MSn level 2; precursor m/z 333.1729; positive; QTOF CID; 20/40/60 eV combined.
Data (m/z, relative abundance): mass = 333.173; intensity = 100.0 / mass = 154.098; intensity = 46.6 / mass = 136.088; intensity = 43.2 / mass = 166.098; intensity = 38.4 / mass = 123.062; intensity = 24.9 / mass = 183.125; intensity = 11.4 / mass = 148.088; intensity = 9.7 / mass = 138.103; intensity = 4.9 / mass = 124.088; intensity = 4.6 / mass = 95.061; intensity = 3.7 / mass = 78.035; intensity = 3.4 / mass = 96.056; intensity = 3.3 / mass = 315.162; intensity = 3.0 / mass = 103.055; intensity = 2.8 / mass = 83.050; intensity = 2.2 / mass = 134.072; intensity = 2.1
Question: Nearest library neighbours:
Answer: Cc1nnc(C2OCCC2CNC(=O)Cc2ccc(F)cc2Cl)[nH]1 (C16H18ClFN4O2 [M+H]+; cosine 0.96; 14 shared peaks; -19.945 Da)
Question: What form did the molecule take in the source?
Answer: [M+H]+
Question: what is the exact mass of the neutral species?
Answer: 332.1649
Question: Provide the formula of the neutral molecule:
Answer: C17H21FN4O2
Question: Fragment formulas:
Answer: 138.103 C7H12N3+; 123.062 C8H8F+
Question: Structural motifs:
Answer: amide, benzene ring, aryl fluoride
Question: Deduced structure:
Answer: Cc1ccc(F)c(CC(=O)NCC2CCOC2c2nnc(C)[nH]2)c1
